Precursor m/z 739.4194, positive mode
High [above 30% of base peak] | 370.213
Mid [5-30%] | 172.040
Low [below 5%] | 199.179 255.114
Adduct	[2M+H]+
Formula	C21H27N3O3
Name	8-{4-[(2R,6S)-2,6-dimethylmorpholin-4-yl]piperidine-1-carbonyl}quinolin-2-ol
Smiles	CC1CN(C2CCN(C(=O)c3cccc4ccc(O)nc34)CC2)CC(C)O1
Instrument	Bruker timsTOF Pro 2
Collision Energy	20/40/60 eV combined
Ccs	270.3
